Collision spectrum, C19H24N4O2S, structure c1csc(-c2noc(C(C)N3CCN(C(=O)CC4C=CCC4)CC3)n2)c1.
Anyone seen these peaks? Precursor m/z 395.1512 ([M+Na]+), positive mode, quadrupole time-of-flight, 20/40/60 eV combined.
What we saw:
| No. | Mass | I(rel) | ion |
| ---: | ---: | ---: | ---: |
| 1 | 70.066 | 0.028 | C4H8N+ |
| 2 | 112.075 | 0.021 | C6H10NO+ |
| 3 | 113.107 | 0.236 | C6H13N2+ |
| 4 | 178.122 | 0.026 | C11H16NO+ |
| 5 | 221.165 | 0.529 | C13H21N2O+ |
| 6 | 243.147 | 0.761 | C13H20N2NaO+ |
| 7 | 395.151 | 1.000 | C19H24N4NaO2S+ |
